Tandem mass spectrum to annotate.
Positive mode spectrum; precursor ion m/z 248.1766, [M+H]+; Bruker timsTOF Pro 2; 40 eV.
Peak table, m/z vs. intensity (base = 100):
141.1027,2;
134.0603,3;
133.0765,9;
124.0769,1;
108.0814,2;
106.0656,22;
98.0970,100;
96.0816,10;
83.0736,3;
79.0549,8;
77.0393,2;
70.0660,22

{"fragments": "133.0765 C8H9N2+, 106.0656 C7H8N+, 98.0970 C6H12N+, 96.0816 C6H10N+, 70.0660 C4H8N+", "formula": "C14H21N3O", "rdbe": "6", "smiles": "CCc1cccc(C(=O)NC2CCN(C)CC2)n1"}
